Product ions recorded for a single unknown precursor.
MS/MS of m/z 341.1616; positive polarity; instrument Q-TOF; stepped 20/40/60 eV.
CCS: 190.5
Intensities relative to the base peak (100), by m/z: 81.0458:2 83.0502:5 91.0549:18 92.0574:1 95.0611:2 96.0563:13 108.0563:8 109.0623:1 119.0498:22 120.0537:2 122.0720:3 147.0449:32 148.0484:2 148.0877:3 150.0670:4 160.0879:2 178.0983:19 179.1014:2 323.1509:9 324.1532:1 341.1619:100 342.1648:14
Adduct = [M+H]+
Neutral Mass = 340.1535
Precursor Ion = C18H21N4O3+
Fragments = 178.0983 C9H12N3O+; 147.0449 C9H7O2+; 119.0498 C8H7O+; 96.0563 C4H6N3+; 91.0549 C7H7+
Diagnostic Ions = 91.0549 = benzyl/tropylium
Formula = C18H20N4O3
Smiles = O=C(NC1CCOCC1Nc1ccncn1)c1ccc2c(c1)COC2
